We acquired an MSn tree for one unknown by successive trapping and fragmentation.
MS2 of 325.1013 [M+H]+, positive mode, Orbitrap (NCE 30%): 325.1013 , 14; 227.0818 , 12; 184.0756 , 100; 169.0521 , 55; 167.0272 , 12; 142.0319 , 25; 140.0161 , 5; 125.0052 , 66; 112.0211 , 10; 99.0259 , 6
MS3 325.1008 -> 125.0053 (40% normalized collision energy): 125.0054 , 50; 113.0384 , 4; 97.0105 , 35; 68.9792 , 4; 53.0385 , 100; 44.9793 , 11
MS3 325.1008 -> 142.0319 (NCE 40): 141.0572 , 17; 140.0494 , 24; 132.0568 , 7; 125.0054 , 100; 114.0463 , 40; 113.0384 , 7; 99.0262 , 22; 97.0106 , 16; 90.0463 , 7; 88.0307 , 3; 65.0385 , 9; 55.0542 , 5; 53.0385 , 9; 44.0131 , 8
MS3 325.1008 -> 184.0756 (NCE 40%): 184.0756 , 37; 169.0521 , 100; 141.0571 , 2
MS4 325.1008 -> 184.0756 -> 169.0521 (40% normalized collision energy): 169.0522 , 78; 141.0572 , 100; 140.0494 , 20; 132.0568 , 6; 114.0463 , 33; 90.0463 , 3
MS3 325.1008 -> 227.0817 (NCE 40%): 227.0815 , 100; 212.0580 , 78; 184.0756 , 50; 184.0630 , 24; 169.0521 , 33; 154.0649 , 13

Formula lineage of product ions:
C18H17N2O2S+ -(C12H12N2O)-> C6H5OS+
C18H17N2O2S+ -(C12H9NO)-> C6H8NOS+
C18H17N2O2S+ -(C6H7NOS)-> C12H10NO+ -(CH3)-> C11H7NO+
C18H17N2O2S+ -(C5H6S)-> C13H11N2O2+
What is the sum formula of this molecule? C18H16N2O2S. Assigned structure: COc1ccc(C=NNC(=O)c2sccc2C)c2ccccc12. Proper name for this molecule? N'-[(4-methoxy-1-naphthyl)methylene]-3-methyl-2-thiophenecarbohydrazide.
